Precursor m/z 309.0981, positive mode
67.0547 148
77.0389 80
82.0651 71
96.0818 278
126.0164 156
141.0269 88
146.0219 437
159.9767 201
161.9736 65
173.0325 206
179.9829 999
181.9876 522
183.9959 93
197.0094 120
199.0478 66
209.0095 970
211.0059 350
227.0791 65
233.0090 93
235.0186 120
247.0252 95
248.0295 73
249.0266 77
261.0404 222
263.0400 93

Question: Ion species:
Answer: [M+H]+
Question: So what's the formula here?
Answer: C13H16ClF3N2O
Question: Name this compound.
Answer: 2-{1-[3-chloro-5-(trifluoromethyl)pyridin-2-yl]pyrrolidin-2-yl}propan-2-ol
Question: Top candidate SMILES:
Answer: CC(C)(O)C1CCCN1c1ncc(C(F)(F)F)cc1Cl
Question: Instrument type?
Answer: Bruker timsTOF Pro 2
Question: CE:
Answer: 60 eV
Question: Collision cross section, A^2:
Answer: 161.5
